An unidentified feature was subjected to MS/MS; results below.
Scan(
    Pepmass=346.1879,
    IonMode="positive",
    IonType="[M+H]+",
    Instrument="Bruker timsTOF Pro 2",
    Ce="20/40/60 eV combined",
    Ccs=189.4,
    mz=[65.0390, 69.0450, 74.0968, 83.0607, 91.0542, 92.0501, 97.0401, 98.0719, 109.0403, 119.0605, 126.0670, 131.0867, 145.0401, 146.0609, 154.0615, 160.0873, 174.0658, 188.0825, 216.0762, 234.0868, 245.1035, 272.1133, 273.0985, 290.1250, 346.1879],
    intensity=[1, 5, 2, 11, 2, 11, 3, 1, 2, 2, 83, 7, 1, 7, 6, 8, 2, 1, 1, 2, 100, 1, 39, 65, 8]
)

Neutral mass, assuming [M+H]+: 346.1879 - 1.0073 = 345.1806 Da.
Of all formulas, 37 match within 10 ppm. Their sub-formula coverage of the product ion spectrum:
C17H23N5O3 +1.5 ppm, 100%
C15H28N3O4P -3.2 ppm, 94%
C12H24ClN9O +4.0 ppm, 95%
C11H24N9O2P +4.5 ppm, 99%
C15H22F3N5O +8.6 ppm, 99%
Result: C17H23N5O3 explains the most MS/MS signal at +1.5 ppm, RDBE 9.
Fragment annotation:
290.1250 C13H16N5O3+, loss of butene (C4H8)
273.0985 C13H13N4O3+, loss of C4H11N
245.1035 C12H13N4O2+, loss of C5H11NO
160.0873 C9H10N3+, loss of C8H14N2O3
154.0615 C6H8N3O2+, loss of C11H16N2O
146.0609 C9H8NO+, loss of C8H16N4O2
126.0670 C5H8N3O+, loss of C12H16N2O2
92.0501 C6H6N+, loss of C11H18N4O3
83.0607 C4H7N2+, loss of C13H17N3O3
Record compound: N-tert-butyl-2-[(5-methyl-6-oxo-1-phenyl-1,4,5,6-tetrahydro-1,2,4-triazin-3-yl)formamido]acetamide [C17H23N5O3] N1C(C(=O)NCC(=O)NC(C)(C)C)=NN(c2ccccc2)C(=O)C1C
